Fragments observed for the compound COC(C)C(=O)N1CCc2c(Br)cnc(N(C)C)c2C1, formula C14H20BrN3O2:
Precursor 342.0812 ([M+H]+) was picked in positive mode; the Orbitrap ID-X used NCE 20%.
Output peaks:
59.049:26[C3H7O+] 175.111:4 176.119:5[C10H14N3+] 177.126:11 227.018:9[C9H12BrN2+] 230.129:2[C13H16N3O+] 231.137:18[C13H17N3O+] 239.018:11[C10H12BrN2+] 254.029:6[C10H13BrN3+] 256.045:39[C10H15BrN3+] 262.156:5[C14H20N3O2+] 263.164:6[C14H21N3O2+] 310.056:3[C13H17BrN3O+] 342.082:100[C14H21BrN3O2+]
